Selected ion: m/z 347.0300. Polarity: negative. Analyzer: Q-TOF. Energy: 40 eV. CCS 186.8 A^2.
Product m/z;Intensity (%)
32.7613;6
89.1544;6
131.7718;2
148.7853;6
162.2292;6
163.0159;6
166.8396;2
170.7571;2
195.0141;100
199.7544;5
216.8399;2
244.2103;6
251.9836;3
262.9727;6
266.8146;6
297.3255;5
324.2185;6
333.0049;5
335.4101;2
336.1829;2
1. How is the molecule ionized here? [M-H]-
2. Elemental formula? C13H17ClN2O3S2
3. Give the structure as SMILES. O=C(NCCS(=O)(=O)N1CCSCC1)c1ccc(Cl)cc1
